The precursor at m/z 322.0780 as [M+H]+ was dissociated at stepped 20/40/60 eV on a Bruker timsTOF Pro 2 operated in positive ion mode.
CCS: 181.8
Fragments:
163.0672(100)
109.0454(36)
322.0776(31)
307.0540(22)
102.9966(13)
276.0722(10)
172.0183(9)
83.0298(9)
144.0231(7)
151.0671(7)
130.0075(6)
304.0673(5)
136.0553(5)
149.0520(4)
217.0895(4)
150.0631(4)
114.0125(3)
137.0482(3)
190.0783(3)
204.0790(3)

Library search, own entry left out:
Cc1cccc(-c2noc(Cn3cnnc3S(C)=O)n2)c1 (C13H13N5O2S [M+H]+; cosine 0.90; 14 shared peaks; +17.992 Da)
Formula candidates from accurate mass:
C10H13F2N5O3S (0.0 ppm), C9H20FNO6S2 (-2.8 ppm), C11H15NO10 (+3.5 ppm), C13H12FN5O2S (+3.6 ppm), C16H14F2NO2P (-7.2 ppm); 72 CHNOPSFCl formulas within 10 ppm
Formula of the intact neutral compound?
C13H12FN5O2S
Product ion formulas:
307.0540 C12H10FN5O2S+, 276.0722 C12H11FN5S+, 163.0672 C9H8FN2+, 144.0231 C4H6N3OS+, 109.0454 C7H6F+
Please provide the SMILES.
Cc1ccc(-c2noc(Cn3cnnc3S(C)=O)n2)cc1F
Can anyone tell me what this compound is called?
3-(3-fluoro-4-methylphenyl)-5-[(3-methanesulfinyl-4H-1,2,4-triazol-4-yl)methyl]-1,2,4-oxadiazole
